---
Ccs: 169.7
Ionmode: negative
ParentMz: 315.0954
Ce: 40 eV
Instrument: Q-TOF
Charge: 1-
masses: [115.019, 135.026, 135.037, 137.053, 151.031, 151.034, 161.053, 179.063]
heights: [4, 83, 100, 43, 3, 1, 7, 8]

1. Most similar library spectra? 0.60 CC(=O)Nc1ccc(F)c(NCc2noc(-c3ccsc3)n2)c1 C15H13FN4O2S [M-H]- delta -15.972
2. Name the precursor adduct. [M-H]-
3. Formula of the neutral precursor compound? C17H14F2N2O2
4. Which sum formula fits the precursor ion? C17H13F2N2O2-
5. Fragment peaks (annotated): 179.063 C9H8FN2O-, 137.053 C7H6FN2-, 135.037 C7H4FN2-, 115.019 C8H3O-
6. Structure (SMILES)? O=C1CCN(C(=O)Cc2cccc(F)c2)c2ccc(F)cc2N1
